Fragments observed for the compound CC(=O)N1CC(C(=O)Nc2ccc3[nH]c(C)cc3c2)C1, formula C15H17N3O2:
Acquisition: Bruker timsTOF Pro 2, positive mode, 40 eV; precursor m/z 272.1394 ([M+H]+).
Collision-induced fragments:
INTENSE: [201.103 [C12H13N2O+] 183.093 [C12H11N2+] 159.092 [C10H11N2+]]
MODERATE: [213.102 [C13H13N2O+] 199.086 [C12H11N2O+] 198.079 [C12H10N2O+] 195.092 [C13H11N2+] 185.107 [C12H13N2+] 181.076 [C12H9N2+] 173.107 [C11H13N2+] 171.092 [C11H11N2+] 170.083 [C11H10N2+] 168.081 147.093 [C9H11N2+] 146.084 [C9H10N2+] 145.076 [C9H9N2+]]
Ion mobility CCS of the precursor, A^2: 162.1
